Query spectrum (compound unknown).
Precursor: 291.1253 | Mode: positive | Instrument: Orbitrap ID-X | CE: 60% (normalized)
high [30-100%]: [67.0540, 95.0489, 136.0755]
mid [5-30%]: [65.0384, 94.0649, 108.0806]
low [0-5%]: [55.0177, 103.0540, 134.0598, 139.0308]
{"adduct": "[M+H]+", "formula": "C16H19ClN2O", "groups": "secondary amine, benzene ring, aryl chloride", "smiles": "CC(NC1CCCc2oc(C)nc21)c1ccccc1Cl"}
